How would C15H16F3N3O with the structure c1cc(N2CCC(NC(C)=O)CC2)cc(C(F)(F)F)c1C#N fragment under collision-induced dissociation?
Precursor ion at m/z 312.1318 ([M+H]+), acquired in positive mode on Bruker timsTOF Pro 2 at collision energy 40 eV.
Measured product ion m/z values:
253.0953,100 C13H12F3N2+; 199.0482,36 C9H6F3N2+; 197.0328,33 C9H4F3N2+; 225.0638,29 C11H8F3N2+; 270.1205,8 C13H15F3N3+; 251.0788,6 C13H10F3N2+; 211.0485,6 C10H6F3N2+; 179.0424,6; 238.0704,5 C12H9F3N2+; 170.0214,4 C8H3F3N+; 233.0888,4 C13H11F2N2+.
